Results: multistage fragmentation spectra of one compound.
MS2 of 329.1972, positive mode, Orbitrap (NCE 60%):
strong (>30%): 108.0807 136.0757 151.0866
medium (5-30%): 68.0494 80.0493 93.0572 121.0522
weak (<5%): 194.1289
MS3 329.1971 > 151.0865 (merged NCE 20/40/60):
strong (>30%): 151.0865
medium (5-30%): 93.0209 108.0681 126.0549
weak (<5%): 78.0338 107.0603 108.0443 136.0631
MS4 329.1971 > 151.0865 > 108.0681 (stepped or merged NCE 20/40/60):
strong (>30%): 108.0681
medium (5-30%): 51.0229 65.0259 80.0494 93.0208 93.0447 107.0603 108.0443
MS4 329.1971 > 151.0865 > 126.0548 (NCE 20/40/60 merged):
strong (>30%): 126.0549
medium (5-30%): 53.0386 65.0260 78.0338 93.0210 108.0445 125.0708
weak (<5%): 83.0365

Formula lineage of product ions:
C18H25N4O2+ -(C10H14N2O)-> C8H11N2O+ -(C2H3O)-> C6H8N2+
What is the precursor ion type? [M+H]+. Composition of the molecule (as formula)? C18H24N4O2. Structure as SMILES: COc1ccnc(N2CCN(C(=O)c3cc[nH]c3C(C)C)CC2)c1.
